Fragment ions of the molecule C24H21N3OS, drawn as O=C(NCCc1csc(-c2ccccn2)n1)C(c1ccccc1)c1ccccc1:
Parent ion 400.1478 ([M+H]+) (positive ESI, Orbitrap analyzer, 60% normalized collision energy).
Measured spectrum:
167.0856[100.0] <C13H11+>;
189.0482[44.2] <C10H9N2S+>;
177.0483[23.7] <C9H9N2S+>;
165.0700[16.1] <C13H9+>;
152.0620[13.3];
85.0105[7.1];
166.0779[5.8] <C13H10+>;
206.0749[2.7] <C10H12N3S+>
